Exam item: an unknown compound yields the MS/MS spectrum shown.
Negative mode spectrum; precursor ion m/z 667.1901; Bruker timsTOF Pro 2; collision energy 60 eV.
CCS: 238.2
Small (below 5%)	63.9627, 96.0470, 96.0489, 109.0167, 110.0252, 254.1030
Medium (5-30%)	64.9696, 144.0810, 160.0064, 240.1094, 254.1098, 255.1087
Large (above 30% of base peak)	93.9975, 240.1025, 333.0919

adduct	[2M-H]-
formula	C16H18N2O4S
groups	amide; sulfonamide; benzene ring; furan
smiles	CNS(=O)(=O)c1cc(C(=O)NC2CCc3c(C)cccc32)co1
name	N-(4-methyl-2,3-dihydro-1H-inden-1-yl)-5-(methylsulfamoyl)furan-3-carboxamide
